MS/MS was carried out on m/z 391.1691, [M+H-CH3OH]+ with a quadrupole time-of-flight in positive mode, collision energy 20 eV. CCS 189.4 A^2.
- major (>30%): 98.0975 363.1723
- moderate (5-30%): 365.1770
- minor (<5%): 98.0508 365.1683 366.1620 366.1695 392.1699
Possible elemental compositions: C27H28F2S (+0.1 ppm), C21H30N2O5S (+1.2 ppm), C22H31FN2OS2 (+4.4 ppm), C15H30ClF3N4O4 (-6.5 ppm), C19H29F3N2O3S (+7.0 ppm); 145 CHNOPSFCl formulas within 10 ppm. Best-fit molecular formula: C21H30N2O5S. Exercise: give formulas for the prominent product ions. 363.1723 C19H27N2O3S+; 98.0975 C6H12N+. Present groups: ester, amide, methoxy, sulfonamide, benzene ring, pyrrolidine. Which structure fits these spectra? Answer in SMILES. COC(=O)C1(NC(=O)CCc2ccc(S(=O)(=O)N3CCCC3)cc2)CCCCC1.
